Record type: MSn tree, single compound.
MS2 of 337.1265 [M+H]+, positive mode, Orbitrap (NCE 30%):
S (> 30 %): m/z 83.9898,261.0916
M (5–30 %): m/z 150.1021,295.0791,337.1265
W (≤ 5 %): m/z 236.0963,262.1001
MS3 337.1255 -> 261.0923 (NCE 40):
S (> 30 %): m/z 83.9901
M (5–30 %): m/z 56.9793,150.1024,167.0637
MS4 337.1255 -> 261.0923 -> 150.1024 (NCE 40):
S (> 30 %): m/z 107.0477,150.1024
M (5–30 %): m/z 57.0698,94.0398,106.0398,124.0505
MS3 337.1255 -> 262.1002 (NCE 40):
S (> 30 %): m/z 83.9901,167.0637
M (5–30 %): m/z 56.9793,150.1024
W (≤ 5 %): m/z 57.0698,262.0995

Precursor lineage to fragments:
C14H21N6S2+ -(C3H8S)-> C11H13N6S+
C14H21N6S2+ -(C3H7S)-> C11H14N6S+
FORMULA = C14H20N6S2
SMILES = [nH]1nc(-c2nn3c(CSC(C)C)nnc3s2)cc1CC(C)C
